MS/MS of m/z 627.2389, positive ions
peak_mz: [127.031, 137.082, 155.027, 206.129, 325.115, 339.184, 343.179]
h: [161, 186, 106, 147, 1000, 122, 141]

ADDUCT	[2M+Na]+
FORMULA	C14H17F3N2O2
PRECURSOR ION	C28H34F6N4NaO4+
SMILES	C1NC(C(=O)NC(C)c2cccc(C(F)(F)F)c2)CC1O
NAME	4-hydroxy-N-{1-[3-(trifluoromethyl)phenyl]ethyl}pyrrolidine-2-carboxamide
INSTRUMENT	Bruker timsTOF Pro 2
COLLISION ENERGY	60 eV
CCS	227.0
